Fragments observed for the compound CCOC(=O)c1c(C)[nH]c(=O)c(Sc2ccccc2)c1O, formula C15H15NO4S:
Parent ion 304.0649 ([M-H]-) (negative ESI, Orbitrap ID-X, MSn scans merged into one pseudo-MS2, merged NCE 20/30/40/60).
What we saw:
mz = np.array([111.0144,149.0060,188.0530,214.0321,232.0427,258.0214,260.0735,304.0628])
int = np.array([37,56,29,28,100,36,75,58])
ion = ["C5H5NS-","","C11H10NS-","C12H8NOS-","C12H10NO2S-","C13H8NO3S-","C14H14NO2S-","C15H14NO4S-"]
